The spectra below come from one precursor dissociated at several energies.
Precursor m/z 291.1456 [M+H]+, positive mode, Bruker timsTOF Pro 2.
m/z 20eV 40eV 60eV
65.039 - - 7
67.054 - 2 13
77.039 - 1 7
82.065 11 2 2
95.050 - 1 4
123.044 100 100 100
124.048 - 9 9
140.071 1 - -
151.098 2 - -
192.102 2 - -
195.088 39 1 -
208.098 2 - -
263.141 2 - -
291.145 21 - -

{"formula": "C14H18N4O3", "smiles": "Cc1cc(C)c(C(=O)N2CCC(O)(Cn3ccnn3)C2)o1"}
